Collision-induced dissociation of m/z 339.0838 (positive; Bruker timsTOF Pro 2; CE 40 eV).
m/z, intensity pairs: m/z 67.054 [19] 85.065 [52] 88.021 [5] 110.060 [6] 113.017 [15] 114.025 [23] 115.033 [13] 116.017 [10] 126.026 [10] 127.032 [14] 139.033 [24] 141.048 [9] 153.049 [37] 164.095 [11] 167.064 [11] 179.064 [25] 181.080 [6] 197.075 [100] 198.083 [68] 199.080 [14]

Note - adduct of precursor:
[M+H]+
Q: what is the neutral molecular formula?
C15H18N2O3S2
Inferred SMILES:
C1CCC(CNc2nc(CS(=O)(=O)c3ccccc3)cs2)O1
